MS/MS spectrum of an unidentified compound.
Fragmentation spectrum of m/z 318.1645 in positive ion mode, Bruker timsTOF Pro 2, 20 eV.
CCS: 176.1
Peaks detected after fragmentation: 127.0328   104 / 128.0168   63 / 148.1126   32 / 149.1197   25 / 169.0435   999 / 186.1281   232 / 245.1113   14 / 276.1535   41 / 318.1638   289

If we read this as [M+H]+, the neutral should be 318.1645 - 1.0073 = 317.1572 Da.
How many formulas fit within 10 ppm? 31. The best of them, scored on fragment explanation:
C14H24FN3O2S -0.3 ppm, 79%
C13H26ClF2NO3 +0.9 ppm, 66%
C17H23N3OS +3.3 ppm, 98%
C16H25ClFNO2 +4.5 ppm, 72%
C14H27N3OS2 -7.3 ppm, 79%
Best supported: C17H23N3OS, mass error +3.3 ppm, RDBE 8.
Formulas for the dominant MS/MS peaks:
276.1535 C15H22N3S+, loss of ketene (C2H2O)
169.0435 C7H9N2OS+, loss of C10H15N
148.1126 C10H14N+, loss of C7H10N2OS
127.0328 C5H7N2S+, loss of C12H17NO
Observed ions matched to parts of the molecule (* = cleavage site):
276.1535 *N(C)c1nc(CN(CC)c2cc(C)ccc2C)cs1
169.0435 *Cc1csc(N(C)C(C)=O)n1
148.1126 *N(CC)c1cc(C)ccc1C
127.0328 *Cc1csc(N(*)C)n1
The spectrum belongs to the C17H23N3OS compound CCN(Cc1csc(N(C)C(C)=O)n1)c1cc(C)ccc1C.
